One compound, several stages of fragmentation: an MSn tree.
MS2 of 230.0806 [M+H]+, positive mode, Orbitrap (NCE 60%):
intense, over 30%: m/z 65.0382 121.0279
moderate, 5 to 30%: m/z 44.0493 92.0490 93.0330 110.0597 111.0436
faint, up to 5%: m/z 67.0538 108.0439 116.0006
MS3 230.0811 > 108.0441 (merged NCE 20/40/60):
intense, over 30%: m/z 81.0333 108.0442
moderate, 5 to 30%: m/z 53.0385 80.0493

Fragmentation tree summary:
C13H12NO3+ -(C7H6O2)-> C6H6NO+
formula: C13H11NO3
name: osalmid
smiles: c1ccc(C(=O)Nc2ccc(O)cc2)c(O)c1
